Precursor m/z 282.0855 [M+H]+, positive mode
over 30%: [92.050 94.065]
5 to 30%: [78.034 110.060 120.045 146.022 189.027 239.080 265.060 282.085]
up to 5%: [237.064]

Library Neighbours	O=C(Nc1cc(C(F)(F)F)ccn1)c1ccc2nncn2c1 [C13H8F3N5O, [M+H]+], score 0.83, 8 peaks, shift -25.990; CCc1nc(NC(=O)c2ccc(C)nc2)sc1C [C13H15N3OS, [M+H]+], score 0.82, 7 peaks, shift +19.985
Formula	C13H10F3N3O
Neutral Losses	H3N (ammonia) to 265.060
Smiles	Cc1ccc(C(=O)Nc2cc(C(F)(F)F)ccn2)cn1
Instrument	Bruker timsTOF Pro 2
Collision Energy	40 eV
Ccs	159.7
